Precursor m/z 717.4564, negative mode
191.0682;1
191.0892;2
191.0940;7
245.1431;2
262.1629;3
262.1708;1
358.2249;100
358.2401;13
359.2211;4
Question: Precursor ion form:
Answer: [2M-H]-
Question: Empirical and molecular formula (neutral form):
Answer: C19H29N5O2
Question: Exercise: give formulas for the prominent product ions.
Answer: 358.2249 C19H28N5O2-; 191.0940 C9H11N4O-
Question: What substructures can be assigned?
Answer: amide, piperidine
Question: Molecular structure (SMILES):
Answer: Cc1n[nH]nc1C(=O)N1CCCC2C(NC(=O)CC3(C)CC3)C(C)(C)C21
Question: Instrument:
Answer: Bruker timsTOF Pro 2
Question: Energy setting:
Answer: 60 eV
Question: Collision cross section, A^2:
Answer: 266.9
